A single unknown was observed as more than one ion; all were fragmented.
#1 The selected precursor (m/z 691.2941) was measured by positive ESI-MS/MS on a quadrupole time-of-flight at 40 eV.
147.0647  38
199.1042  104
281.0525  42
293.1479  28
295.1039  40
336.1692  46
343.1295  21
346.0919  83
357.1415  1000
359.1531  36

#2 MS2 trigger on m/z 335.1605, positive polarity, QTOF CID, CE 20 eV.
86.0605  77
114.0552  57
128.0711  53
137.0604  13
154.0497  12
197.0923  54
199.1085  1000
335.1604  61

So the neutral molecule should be 334.1524 from 691.2941 as [2M+Na]+, 334.1532 from 335.1605 as [M+H]+.
Q: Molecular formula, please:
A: C17H22N2O5
Q: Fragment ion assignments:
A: from the [2M+Na]+ precursor, 357.1415 C17H22N2NaO5+
Q: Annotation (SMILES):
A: COc1ccc2c(c1)OCCN(C(=O)C1CN(C(C)=O)CCO1)C2
